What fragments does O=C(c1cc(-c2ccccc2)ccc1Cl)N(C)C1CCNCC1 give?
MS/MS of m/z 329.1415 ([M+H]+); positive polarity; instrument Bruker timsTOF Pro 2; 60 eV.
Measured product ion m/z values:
+++, > 30 % | 152.0626
++, 5–30 % | 84.0803, 145.0632, 215.0244
+, ≤ 5 % | 151.0542, 187.0306
Ion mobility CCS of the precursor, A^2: 183.7
